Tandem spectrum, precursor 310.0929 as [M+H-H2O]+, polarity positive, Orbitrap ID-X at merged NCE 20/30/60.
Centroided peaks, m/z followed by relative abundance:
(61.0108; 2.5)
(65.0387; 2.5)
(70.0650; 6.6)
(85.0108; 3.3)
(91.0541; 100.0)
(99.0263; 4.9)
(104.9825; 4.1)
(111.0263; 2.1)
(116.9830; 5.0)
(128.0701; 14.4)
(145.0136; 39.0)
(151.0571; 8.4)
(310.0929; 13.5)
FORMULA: C15H21NO3S2
SMILES: O=C(COCc1ccccc1)NCC1(O)CSCCSC1
